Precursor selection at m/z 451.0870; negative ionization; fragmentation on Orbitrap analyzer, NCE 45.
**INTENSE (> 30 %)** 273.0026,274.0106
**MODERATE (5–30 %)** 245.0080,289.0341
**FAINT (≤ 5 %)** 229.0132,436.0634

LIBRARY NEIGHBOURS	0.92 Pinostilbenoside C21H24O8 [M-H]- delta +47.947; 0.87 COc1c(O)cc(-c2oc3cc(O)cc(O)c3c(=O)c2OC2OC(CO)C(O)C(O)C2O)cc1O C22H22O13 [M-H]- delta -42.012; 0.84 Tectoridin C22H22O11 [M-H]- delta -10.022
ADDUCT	[M-H]-
CANDIDATE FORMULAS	C28H12F4N2 (+1.4 ppm), C22H14F2N4O5 (+2.3 ppm), C20H20O12 (-2.7 ppm), C22H23ClF2N2S2 (-3.6 ppm), C13H20ClF3N4O8 (+4.6 ppm); 176 CHNOPSFCl formulas within 5 ppm
FORMULA	C20H20O12
PRECURSOR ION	C20H19O12-
CLASS	Benzopyrans / 1-benzopyrans
GROUPS	phenol, alcohol, methoxy, glycoside, benzene ring
NAME	1,5,8-trihydroxy-4-methoxy-3-((2S,3R,4S,5S,6R)-3,4,5-trihydroxy-6-(hydroxymethyl)oxan-2-yl)oxyxanthen-9-one
SMILES	COc1c(OC2OC(CO)C(O)C(O)C2O)cc(O)c2c(=O)c3c(O)ccc(O)c3oc12
